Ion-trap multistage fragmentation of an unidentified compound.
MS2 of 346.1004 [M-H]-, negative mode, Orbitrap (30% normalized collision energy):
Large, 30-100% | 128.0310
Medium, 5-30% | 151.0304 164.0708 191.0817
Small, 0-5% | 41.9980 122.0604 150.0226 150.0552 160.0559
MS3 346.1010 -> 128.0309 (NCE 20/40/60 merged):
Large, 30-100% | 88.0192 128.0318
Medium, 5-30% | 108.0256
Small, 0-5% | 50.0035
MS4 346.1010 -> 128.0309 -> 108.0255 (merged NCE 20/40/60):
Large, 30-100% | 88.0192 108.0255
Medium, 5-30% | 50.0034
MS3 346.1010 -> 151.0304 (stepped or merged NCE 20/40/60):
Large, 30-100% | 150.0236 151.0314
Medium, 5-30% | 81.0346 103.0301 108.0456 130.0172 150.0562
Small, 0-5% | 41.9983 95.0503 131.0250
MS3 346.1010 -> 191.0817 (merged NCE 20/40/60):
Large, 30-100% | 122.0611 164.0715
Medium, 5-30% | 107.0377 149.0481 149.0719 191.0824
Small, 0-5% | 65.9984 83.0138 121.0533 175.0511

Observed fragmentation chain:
C17H14F2N3O3- -(C11H10N2O3)-> C6H4F2N- -(FH)-> C6H3FN-
C17H14F2N3O3- -(C7H3F2NO)-> C10H11N2O2-
Provide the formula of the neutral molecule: C17H15F2N3O3. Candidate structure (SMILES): c1ccc(F)c(NC(=O)NCc2ccc(-c3c(C)noc3C)o2)c1F.
